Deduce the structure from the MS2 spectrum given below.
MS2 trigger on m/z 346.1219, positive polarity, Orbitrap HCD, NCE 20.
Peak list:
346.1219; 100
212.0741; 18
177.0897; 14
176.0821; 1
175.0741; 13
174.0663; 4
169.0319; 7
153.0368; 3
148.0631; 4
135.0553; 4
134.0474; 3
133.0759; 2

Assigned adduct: [M+H]+. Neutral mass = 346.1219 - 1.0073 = 345.1146 Da.
Filtering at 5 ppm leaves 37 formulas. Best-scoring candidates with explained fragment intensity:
C17H19N3O3S -0.3 ppm, 100%
C12H20ClN7OS +2.2 ppm, 100%
C11H20N7O2PS +2.7 ppm, 100%
C14H20FN3O4S -3.6 ppm, 100%
C10H16FN9O2S +4.2 ppm, 100%
Equal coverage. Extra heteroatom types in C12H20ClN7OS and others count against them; C17H19N3O3S stands (-0.3 ppm, RDBE 10).
MS2 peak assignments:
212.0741 C10H14NO2S+, loss of C7H6N2O
177.0897 C9H11N3O+, loss of C8H9O2S
175.0741 C9H9N3O+, loss of C8H11O2S
174.0663 C9H8N3O+, loss of C8H12O2S
169.0319 C8H9O2S+, loss of C9H11N3O
148.0631 C8H8N2O+, loss of C9H12NO2S
135.0553 C7H7N2O+, loss of C10H13NO2S
Answer: C17H19N3O3S, Cc1ccc(S(=O)(=O)NCCn2cc(-c3ccco3)cn2)cc1C
